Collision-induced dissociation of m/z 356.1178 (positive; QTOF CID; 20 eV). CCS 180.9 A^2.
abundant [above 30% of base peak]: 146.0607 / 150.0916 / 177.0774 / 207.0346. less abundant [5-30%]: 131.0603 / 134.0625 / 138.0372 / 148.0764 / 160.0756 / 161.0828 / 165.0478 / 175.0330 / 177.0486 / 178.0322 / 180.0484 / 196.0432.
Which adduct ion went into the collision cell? [M+H]+. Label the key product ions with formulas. 207.0346 C8H7N4OS+; 178.0322 C9H8NOS+; 150.0916 C9H12NO+; 146.0607 C9H8NO+; 138.0372 C7H8NS+. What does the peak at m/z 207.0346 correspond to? C8H7N4OS+. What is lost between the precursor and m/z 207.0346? C9H11NO. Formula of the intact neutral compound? C17H17N5O2S. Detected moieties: amide; benzene ring. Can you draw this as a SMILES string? Cc1ccc(NC(=O)CS(=O)Cc2nnnn2-c2ccccc2)cc1.
